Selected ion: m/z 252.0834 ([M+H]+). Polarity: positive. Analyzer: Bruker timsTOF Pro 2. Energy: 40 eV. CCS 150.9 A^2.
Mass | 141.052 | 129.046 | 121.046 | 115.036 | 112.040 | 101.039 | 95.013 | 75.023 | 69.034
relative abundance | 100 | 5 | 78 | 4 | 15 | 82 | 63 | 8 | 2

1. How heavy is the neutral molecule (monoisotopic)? 251.0758
2. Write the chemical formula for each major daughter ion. 141.052 C8H7F2+, 115.036 C6H5F2+, 112.040 C5H6NO2+, 95.013 C5H3O2+, 75.023 C6H3+
3. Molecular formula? C13H11F2NO2
4. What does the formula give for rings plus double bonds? 8
5. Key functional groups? amide, benzene ring, furan, aryl fluoride
6. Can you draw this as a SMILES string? CC(NC(=O)c1ccco1)c1ccc(F)cc1F
7. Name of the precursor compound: N-[1-(2,4-difluorophenyl)ethyl]furan-2-carboxamide
